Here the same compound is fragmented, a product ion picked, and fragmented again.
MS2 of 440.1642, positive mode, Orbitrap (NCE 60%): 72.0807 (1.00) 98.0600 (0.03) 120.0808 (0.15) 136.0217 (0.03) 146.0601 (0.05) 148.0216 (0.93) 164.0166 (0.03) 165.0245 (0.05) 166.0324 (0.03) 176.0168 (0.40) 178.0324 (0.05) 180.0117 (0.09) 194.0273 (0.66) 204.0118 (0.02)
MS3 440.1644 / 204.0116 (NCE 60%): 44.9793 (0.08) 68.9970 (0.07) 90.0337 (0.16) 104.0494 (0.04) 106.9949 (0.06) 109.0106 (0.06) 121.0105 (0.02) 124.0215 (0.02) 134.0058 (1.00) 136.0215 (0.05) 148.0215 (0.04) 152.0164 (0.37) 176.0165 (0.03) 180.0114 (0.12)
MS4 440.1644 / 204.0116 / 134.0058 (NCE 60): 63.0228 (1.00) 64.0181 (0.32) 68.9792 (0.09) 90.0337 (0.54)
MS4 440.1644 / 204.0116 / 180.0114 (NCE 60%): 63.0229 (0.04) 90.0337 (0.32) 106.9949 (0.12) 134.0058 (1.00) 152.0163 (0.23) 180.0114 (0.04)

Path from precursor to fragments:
C23H26N3O4S+, minus C13H20N2O2 gives C10H6NO2S+, minus C3H2O2 gives C7H4NS+
C23H26N3O4S+, minus C13H20N2O2 gives C10H6NO2S+, minus C2 gives C8H6NO2S+
Name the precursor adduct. [M+H]+. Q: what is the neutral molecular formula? C23H25N3O4S. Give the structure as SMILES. n1c(C(O)C(O)C(=O)NC(Cc2ccccc2)C(=O)N2CCCC2)sc2ccccc12.
